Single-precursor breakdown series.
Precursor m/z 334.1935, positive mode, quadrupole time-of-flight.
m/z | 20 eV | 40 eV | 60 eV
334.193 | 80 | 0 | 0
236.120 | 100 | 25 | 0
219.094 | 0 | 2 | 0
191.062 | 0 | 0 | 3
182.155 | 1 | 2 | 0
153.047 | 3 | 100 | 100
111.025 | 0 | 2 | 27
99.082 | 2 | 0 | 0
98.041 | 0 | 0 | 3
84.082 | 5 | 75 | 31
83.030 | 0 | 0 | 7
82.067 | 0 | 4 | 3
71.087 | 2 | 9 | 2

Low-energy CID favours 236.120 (C12H15FN3O+), whereas high-energy CID favours 153.047 (C7H6FN2O+).
1. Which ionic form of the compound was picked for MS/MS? [M+H]+
2. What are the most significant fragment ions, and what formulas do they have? 236.120 C12H15FN3O+, 153.047 C7H6FN2O+, 84.082 C5H10N+
3. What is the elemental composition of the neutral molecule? C18H24FN3O2
4. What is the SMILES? CCC(CC)C(=O)N1CCC(Nc2nc3cc(F)ccc3o2)CC1
